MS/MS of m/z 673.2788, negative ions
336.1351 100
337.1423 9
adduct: [2M-H]-
formula: C19H19N3O3
fragments: 336.1351 C19H18N3O3-
instrument: Bruker timsTOF Pro 2
collision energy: 40 eV
ccs: 257.6
